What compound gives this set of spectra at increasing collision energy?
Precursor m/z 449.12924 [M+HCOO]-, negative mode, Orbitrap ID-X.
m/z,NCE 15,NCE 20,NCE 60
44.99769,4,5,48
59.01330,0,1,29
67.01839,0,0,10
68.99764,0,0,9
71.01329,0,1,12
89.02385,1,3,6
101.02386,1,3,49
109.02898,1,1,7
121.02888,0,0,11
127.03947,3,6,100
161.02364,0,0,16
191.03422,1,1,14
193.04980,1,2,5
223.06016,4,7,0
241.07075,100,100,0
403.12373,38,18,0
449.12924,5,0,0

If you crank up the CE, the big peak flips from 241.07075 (C11H13O6-) to 127.03947 (C6H7O3-).
Q: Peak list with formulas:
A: 403.12373 C17H23O11-; 241.07075 C11H13O6-; 191.03422 C10H7O4-; 161.02364 C9H5O3-; 127.03947 C6H7O3-; 121.02888 C7H5O2-; 101.02386 C4H5O3-; 71.01329 C3H3O2-
Q: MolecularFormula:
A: C17H24O11
Q: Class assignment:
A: Terpene glycosides
Q: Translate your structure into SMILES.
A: COC(=O)C1=COC(OC2OC(CO)C(O)C(O)C2O)C2C1C=CC2(O)CO
Q: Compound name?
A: Gardenoside
Q: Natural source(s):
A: Gardenia jasminoides, Galium mollugo, Catunaregam nilotica and others
